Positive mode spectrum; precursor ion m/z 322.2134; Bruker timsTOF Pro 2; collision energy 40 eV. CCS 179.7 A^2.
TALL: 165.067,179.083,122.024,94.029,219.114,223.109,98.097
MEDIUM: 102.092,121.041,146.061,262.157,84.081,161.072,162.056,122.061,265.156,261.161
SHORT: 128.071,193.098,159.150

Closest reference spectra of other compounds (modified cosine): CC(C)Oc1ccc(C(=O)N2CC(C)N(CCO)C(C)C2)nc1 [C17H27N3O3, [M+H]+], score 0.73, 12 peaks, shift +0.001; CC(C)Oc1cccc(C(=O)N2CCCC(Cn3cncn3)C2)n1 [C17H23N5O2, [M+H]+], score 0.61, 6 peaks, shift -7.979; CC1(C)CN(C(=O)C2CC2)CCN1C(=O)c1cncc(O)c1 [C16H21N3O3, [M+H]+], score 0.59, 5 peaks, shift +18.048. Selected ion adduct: [M+H]+. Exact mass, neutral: 321.2052. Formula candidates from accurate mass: C10H27N9OS (+0.6 ppm), C17H27N3O3 (+2.7 ppm), C17H27F4N (-5.7 ppm), C11H28N7O2P (+6.0 ppm); 15 CHNOPSFCl formulas within 10 ppm. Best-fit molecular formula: C17H27N3O3. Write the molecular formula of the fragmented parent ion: C17H28N3O3+. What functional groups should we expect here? amide; alcohol; tertiary amine; pyridine; piperazine. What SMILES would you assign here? CC(C)Oc1cccnc1C(=O)N1CC(C)N(CCO)C(C)C1.
